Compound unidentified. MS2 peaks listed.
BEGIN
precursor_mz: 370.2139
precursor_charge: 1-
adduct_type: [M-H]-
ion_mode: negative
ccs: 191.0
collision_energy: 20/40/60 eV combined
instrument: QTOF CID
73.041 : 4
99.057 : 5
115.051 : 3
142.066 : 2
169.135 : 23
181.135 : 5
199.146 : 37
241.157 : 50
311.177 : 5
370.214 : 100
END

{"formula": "C21H29N3O3", "smiles": "CC(=O)NC(Cc1c[nH]c2ccccc12)C(=O)NC(C)CCC1CCCO1"}
